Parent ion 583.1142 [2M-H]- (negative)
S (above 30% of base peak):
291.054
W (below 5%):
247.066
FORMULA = C14H13ClN2O3
FRAGMENTS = 291.054 C14H12ClN2O3-
INSTRUMENT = Bruker timsTOF Pro 2
COLLISION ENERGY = 20 eV
CCS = 231.6
